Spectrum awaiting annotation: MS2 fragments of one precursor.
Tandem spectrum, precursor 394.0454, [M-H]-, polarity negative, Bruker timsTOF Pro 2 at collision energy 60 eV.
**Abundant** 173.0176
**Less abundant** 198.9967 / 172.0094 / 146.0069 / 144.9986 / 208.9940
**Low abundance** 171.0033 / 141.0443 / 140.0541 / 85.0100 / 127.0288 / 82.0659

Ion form [M-H]-; neutral M computed as 394.0454 + 1.0073 = 395.0527.
Elemental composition C17H18ClN3O2S2 (-0.6 ppm, RDBE 10), picked from 198 formulas within 10 ppm.
Major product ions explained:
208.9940 C9H6ClN2S-, loss of C8H11NO2S
198.9967 C10H3N2OS-, loss of C7H14ClNOS
173.0176 C9H5N2S-, loss of C8H12ClNO2S
172.0094 C9H4N2S-, loss of C8H13ClNO2S
140.0541 C7H10NS-, loss of C10H7ClN2O2S
Cleaved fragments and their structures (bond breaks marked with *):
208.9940 *Nc1ccc(-c2ccc(Cl)s2)nc1
198.9967 *C(=O)Nc1ccc(-c2ccc(*)s2)nc1
173.0176 *Nc1ccc(-c2ccc(*)s2)nc1
172.0094 *Nc1ccc(-c2ccc(*)s2)nc1
Compound: O=C(Nc1ccc(-c2ccc(Cl)s2)nc1)N1CCC2CCC(C1)S2=O; Formula: C17H18ClN3O2S2
